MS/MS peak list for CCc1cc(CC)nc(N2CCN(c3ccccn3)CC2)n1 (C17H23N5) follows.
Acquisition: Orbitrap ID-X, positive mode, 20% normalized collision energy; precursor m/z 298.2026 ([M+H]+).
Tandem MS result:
298.2025 999
121.0759 400
178.1339 375
147.0915 27
